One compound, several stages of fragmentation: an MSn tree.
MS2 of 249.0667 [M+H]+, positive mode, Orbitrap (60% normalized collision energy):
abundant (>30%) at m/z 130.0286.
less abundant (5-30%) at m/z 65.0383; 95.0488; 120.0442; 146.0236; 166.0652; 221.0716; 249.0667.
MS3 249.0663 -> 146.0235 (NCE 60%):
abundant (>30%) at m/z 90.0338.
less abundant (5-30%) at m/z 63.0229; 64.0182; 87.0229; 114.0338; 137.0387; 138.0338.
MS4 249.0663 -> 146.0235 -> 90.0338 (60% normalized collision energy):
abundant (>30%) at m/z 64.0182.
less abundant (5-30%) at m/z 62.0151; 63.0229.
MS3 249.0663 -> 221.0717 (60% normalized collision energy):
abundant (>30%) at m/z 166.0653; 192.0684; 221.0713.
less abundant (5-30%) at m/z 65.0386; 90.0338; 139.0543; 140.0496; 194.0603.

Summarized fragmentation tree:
C15H9N2O2+ -(CO)-> C14H9N2O+
Formula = C15H8N2O2
Class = Diazanaphthalenes / Benzodiazines
Np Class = Alkaloids / Anthranilic acid alkaloids
Smiles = O=C1c2ccccc2-n2c1nc1ccccc1c2=O
Name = Tryptanthrin
